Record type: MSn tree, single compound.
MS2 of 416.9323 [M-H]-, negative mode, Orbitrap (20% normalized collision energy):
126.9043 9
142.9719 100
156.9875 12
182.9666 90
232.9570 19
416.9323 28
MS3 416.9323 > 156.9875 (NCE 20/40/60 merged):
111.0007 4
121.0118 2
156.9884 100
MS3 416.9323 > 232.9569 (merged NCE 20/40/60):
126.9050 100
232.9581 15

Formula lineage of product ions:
C14H11ClIN2OS- -(C8H5ClOS)-> C6H6IN2-
formula: C14H12ClIN2OS
smiles: Cc1cc(I)cnc1NC(=O)CSc1ccc(Cl)cc1
